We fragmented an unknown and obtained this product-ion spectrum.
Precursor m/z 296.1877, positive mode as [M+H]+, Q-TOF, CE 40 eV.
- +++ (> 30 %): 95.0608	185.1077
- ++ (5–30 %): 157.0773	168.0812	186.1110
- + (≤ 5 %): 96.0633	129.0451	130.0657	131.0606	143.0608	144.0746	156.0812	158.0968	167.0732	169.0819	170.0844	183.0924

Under [M+H]+, neutral M equals 296.1877 - 1.0073 = 295.1804 Da.
A 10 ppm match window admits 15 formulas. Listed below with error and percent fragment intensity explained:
C14H22FN5O -1.4 ppm, 29%
C17H21N5 +2.5 ppm, 85%
C16H26ClN3 -3.7 ppm, 20%
C14H25N5S -9.0 ppm, 23%
Consensus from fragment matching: C17H21N5 (+2.5 ppm error, RDBE 10).
Observed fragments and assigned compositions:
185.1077 C12H13N2+, loss of C5H9N3
168.0812 C12H10N+, loss of C5H12N4
157.0773 C10H9N2+, loss of C7H13N3
131.0606 C8H7N2+, loss of C9H15N3
129.0451 C8H5N2+, loss of C9H17N3
95.0608 C5H7N2+, loss of C12H15N3
Fragmentation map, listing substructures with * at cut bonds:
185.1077 *C1CCCN(c2ccccc2C#N)C1
95.0608 *Cc1c[nH]nc1C
Formula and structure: C17H21N5; Cc1n[nH]cc1CNC1CCCN(c2ccccc2C#N)C1
